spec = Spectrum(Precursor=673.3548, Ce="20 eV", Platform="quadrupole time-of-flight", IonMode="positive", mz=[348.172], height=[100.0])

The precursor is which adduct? [2M+Na]+. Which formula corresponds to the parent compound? C16H27N3O2S. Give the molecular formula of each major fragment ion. 348.172 C16H27N3NaO2S+.
